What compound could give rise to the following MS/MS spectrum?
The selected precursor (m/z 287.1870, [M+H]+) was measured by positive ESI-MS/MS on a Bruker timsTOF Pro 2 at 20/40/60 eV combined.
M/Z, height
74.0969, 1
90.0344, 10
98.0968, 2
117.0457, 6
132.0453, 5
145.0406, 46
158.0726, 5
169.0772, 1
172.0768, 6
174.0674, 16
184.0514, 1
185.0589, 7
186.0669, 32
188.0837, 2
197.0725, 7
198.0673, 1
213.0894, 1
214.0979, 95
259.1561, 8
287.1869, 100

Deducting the [M+H]+ adduct from the precursor gives 287.1870 - 1.0073 = 286.1797 Da.
Formula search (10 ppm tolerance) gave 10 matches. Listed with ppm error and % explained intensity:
C16H22N4O +1.3 ppm, 96%
C11H22F4N4 +5.8 ppm, 85%
C9H19FN10 +6.7 ppm, 87%
Best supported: C16H22N4O, mass error +1.3 ppm, RDBE 8.
The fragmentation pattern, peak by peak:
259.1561 C14H19N4O+, loss of ethylene (C2H4)
214.0979 C12H12N3O+, loss of diethylamine (C4H11N)
186.0669 C10H8N3O+, loss of C6H15N
174.0674 C9H8N3O+, loss of C7H15N
145.0406 C8H5N2O+, loss of C8H18N2
Verdict: 2-[3-(diethylamino)pyrrolidin-1-yl]-3,4-dihydroquinazolin-4-one, formula C16H22N4O, SMILES CCN(CC)C1CCN(c2nc3ccccc3c(=O)[nH]2)C1.
